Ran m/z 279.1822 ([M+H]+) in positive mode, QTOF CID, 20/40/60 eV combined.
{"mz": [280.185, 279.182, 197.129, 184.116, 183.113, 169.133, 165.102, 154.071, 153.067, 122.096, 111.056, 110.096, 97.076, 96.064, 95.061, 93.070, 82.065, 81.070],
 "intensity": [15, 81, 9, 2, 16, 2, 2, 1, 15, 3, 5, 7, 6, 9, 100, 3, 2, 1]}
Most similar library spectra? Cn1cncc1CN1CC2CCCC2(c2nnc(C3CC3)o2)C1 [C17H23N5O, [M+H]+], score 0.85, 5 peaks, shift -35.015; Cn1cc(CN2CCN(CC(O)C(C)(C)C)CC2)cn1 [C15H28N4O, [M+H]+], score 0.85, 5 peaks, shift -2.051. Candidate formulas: C11H23FN4O3 (-1.8 ppm), C14H22N4O2 (+2.3 ppm), C9H23ClN8 (+5.4 ppm); 8 CHNOPSFCl formulas within 10 ppm. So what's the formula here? C14H22N4O2. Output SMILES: c1cnc(COCC(=O)NC23CCCC2NCC3)n1C.
